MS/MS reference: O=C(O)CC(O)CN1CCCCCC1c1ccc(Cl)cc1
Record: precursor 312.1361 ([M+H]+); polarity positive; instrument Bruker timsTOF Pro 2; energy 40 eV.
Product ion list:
strong (>30%): 125.0157 [C7H6Cl+] 151.0313 [C9H8Cl+]
medium (5-30%): 84.0450 [C4H6NO+] 96.0451 [C5H6NO+] 115.0547 [C9H7+] 116.0623 [C9H8+]
weak (<5%): 85.0290 [C4H5O2+] 149.0157 [C9H6Cl+]
Ion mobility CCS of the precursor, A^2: 172.2
